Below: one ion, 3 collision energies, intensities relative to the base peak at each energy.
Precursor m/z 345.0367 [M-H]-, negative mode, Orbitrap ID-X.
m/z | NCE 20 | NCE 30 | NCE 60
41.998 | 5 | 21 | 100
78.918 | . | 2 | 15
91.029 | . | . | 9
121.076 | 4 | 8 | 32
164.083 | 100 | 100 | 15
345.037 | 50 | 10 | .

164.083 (C8H10N3O-) rules the low-energy spectrum, and 41.998 (CNO-) rules the high-energy one.
FRAGMENTS: 164.083 C8H10N3O-; 78.918 Br-; 41.998 CNO-
FORMULA: C15H15BrN4O
SMILES: O=C(NN=Cc1ccc(Br)cc1)c1n[nH]c2c1CCCC2
NAME: N'-(4-bromobenzylidene)-4,5,6,7-tetrahydro-1H-indazole-3-carbohydrazide
